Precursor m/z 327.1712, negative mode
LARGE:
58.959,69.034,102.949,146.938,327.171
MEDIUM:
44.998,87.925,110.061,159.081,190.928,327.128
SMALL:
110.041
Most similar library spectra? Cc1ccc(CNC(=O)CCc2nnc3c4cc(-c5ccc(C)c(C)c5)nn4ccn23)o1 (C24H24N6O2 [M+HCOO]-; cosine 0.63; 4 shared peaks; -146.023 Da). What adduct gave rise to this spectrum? [M-H]-. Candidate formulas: C19H24N2O3 (-0.7 ppm), C11H28N4O5S (+1.3 ppm), C14H25ClN6O (+1.9 ppm), C14H24F4N2O2 (+3.3 ppm); 18 CHNOPSFCl formulas within 5 ppm. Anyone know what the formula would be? C19H24N2O3. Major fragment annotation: 159.081 C11H11O-; 110.061 C6H8NO-; 69.034 C4H5O-. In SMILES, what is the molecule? c1ccc(C2(CNC(=O)Cc3c(C)noc3C)CCOCC2)cc1. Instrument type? Orbitrap ID-X, MSn scans merged into one pseudo-MS2. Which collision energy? merged NCE 20/30/40/60.
